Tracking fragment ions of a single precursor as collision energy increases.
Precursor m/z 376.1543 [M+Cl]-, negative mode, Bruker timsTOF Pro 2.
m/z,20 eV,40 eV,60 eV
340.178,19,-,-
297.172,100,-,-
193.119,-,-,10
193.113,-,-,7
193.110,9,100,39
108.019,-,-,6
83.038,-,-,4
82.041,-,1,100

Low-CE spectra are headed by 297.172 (C17H21N4O-); high-CE spectra are headed by 82.041 (C3H4N3-).
Q: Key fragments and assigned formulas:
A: 340.178 C18H22N5O2-; 297.172 C17H21N4O-; 193.110 C9H13N4O-; 82.041 C3H4N3-
Q: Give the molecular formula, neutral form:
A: C18H23N5O2
Q: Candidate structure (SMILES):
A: NC(=O)N1CCCC(C(=O)Nc2ccnn2CCc2ccccc2)C1
